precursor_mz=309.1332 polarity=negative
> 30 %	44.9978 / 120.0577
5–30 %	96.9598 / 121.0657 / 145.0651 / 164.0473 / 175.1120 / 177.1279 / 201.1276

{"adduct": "[M+HCOO]-", "neutral_mass": "264.1362", "candidate_formulas": "C9H21N4O3P (-0.5 ppm), C10H21ClN4O2 (-1.2 ppm), C13H22F2OS (-3.6 ppm), C15H20O4 (-4.4 ppm), C13H19F3O2 (+4.9 ppm); 7 CHNOPSFCl formulas within 5 ppm", "formula": "C15H20O4", "fragments": "201.1276 C14H17O-; 177.1279 C12H17O-; 121.0657 C8H9O-; 120.0577 C8H8O-; 44.9978 CHO2-", "smiles": "CC1=C2CC(C)(C)CC2C(O)C2=C(C1)C(=O)OC2O", "name": "Blennin B", "instrument": "Orbitrap ID-X", "collision_energy": "NCE 60"}
